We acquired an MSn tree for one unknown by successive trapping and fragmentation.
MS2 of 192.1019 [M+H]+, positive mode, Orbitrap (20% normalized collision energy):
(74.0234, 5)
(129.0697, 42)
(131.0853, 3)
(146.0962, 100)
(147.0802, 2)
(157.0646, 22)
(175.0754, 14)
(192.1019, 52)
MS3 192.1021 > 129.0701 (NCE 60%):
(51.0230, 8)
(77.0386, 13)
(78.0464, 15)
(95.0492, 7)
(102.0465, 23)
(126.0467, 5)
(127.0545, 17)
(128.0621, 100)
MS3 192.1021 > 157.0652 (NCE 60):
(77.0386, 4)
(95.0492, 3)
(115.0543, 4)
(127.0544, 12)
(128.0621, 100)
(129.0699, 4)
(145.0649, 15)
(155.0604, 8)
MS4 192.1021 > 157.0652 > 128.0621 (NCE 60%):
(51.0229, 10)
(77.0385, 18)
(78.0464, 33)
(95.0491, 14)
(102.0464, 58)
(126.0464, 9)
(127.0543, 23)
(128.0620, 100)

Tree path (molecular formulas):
C11H14NO2+ -(CH5NO2)-> C10H9+
C11H14NO2+ -(H5NO)-> C11H9O+ -(CHO)-> C10H8+
What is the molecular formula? C11H13NO2. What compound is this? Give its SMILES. O=C(O)C1CCC(c2ccccc2)N1. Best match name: (2R,5R)-5-Phenylpyrrolidine-2-carboxylic acid.
